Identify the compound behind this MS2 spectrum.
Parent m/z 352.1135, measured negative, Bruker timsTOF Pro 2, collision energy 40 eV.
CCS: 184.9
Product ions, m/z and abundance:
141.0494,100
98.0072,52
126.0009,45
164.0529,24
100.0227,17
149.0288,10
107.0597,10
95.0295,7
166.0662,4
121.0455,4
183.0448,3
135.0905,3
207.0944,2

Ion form [M+HCOO]-; neutral M computed as 352.1135 - 44.9982 = 307.1153.
Mass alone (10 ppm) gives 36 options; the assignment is C15H18FN3OS, error -0.5 ppm, RDBE 8.
Breaking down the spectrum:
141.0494 C6H9N2S-, loss of C10H10FNO3
121.0455 C8H6F-, loss of C8H13N3O3S
100.0227 C4H6NS-, loss of C12H13FN2O3
98.0072 C4H4NS-, loss of C12H15FN2O3
95.0295 C6H4F-, loss of C10H15N3O3S
Substructure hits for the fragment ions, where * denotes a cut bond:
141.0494 *NC(C)c1cnc(C)s1
121.0455 *C(C)c1ccc(F)cc1
100.0227 *c1cnc(C)s1
98.0072 *c1cnc(C)s1
We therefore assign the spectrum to s1c(C(C)NC(=O)NC(C)c2ccc(F)cc2)cnc1C, a compound of formula C15H18FN3OS.
